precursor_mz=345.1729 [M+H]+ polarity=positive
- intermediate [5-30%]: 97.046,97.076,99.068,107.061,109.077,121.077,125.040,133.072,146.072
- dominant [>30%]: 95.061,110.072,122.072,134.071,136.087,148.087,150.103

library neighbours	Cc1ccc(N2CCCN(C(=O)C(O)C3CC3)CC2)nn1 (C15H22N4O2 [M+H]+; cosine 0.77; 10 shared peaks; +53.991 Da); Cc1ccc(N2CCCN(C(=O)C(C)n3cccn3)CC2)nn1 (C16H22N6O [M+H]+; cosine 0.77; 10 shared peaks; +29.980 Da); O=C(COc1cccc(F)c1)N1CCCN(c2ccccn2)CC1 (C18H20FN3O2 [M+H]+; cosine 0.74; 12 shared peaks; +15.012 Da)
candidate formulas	C10H23ClF2N8O (+1.4 ppm), C18H21FN4O2 (+2.2 ppm), C18H24N4OS (-4.2 ppm), C13H19F3N8 (-8.3 ppm); 54 CHNOPSFCl formulas within 10 ppm
formula	C18H21FN4O2
smiles	Cc1ccc(N2CCCN(C(=O)COc3ccccc3F)CC2)nn1
instrument	Bruker timsTOF Pro 2
collision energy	60 eV
ccs	171.5
